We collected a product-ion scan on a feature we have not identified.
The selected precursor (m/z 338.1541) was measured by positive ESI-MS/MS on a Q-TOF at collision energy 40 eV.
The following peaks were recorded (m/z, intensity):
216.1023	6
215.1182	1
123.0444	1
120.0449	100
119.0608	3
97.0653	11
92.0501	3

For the [M+H]+ case the neutral comes to 338.1541 - 1.0073 = 337.1468 Da.
formula_candidates=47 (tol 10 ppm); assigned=C16H23N3O3S; error=+2.4 ppm; rdbe=7
With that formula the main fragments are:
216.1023 C13H14NO2+, loss of C3H10N2OS
120.0449 C7H6NO+, loss of C9H18N2O2S
97.0653 C6H9O+, loss of C10H15N3O2S
92.0501 C6H6N+, loss of C10H18N2O3S
Substructure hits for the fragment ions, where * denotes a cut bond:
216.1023 *C(=O)c1ccc(NC(=O)C2CC2(C)C)cc1
97.0653 *C(=O)C1CC1(C)C
92.0501 *Nc1ccc(*)cc1
Everything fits CN(C)S(C)(=O)=NC(=O)c1ccc(NC(=O)C2CC2(C)C)cc1, a C16H23N3O3S molecule.
Stereochemistry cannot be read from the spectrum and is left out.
